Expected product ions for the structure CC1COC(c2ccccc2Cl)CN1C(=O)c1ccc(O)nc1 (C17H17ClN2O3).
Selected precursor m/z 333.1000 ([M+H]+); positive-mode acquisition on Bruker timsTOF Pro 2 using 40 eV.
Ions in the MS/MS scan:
[333.101,0.18] (C17H18ClN2O3+), [210.068,0.27] (C11H13ClNO+), [182.074,0.23] (C10H13ClN+), [139.032,0.27] (C8H8Cl+), [125.016,0.10] (C7H6Cl+), [124.040,1.00] (C6H6NO2+), [122.025,0.37] (C6H4NO2+), [106.030,0.14] (C6H4NO+)
